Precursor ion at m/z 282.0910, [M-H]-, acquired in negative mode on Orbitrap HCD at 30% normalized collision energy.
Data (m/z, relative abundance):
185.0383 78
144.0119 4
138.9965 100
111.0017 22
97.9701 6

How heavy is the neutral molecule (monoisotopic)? 283.0991. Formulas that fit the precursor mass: C10H19FNO5P (-0.7 ppm), C14H18ClNO3 (+2.7 ppm), C12H17N3O3S (-2.8 ppm), C12H14F5NO (-4.5 ppm); 13 CHNOPSFCl formulas within 5 ppm. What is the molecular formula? C12H17N3O3S. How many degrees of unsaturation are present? 6. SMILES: CCOC(=O)c1sc(NC(=O)NCC2CC2)nc1C.
